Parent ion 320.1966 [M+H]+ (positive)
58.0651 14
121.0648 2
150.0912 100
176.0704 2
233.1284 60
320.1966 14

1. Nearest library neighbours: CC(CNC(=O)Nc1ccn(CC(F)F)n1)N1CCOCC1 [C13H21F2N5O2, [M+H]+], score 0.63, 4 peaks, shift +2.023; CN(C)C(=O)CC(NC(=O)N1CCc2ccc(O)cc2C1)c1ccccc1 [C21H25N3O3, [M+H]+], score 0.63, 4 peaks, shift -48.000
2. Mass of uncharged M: 319.1896
3. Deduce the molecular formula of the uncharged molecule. C17H25N3O3
4. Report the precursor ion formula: C17H26N3O3+
5. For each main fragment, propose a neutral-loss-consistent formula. 233.1284 C13H17N2O2+; 150.0912 C9H12NO+; 58.0651 C3H8N+
6. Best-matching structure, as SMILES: C(NC(=O)NC1CC1)C(c1ccccc1OC)N1CCOCC1
7. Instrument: Orbitrap ID-X
8. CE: NCE 20
